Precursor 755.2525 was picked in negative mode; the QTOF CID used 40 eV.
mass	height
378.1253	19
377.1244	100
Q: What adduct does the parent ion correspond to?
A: [2M-H]-
Q: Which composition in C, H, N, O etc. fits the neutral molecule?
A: C18H17F3N4O2
Q: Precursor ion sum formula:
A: C36H33F6N8O4-
